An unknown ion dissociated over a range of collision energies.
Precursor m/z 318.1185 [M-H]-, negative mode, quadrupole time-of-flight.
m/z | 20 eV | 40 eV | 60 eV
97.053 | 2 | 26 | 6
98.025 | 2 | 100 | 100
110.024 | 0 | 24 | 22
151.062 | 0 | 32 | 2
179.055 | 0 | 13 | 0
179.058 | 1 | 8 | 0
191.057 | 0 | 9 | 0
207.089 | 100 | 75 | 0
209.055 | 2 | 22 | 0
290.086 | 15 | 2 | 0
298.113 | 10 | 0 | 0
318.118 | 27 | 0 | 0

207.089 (C9H11N4O2-) is most intense at low collision energy but is overtaken by 98.025 (C4H4NO2-) at high collision energy.
Propose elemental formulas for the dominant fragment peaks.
298.113 C12H14F2N5O2-; 290.086 C10H11F3N5O2-; 209.055 C7H8F3N2O2-; 207.089 C9H11N4O2-; 151.062 C6H7N4O-; 110.024 C5H4NO2-; 98.025 C4H4NO2-
What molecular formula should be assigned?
C12H16F3N5O2
Structure, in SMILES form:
CCn1cnnc1CNC(=O)C1CC(=O)N(CC(F)(F)F)C1
Structure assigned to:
N-[(4-ethyl-4H-1,2,4-triazol-3-yl)methyl]-5-oxo-1-(2,2,2-trifluoroethyl)pyrrolidine-3-carboxamide
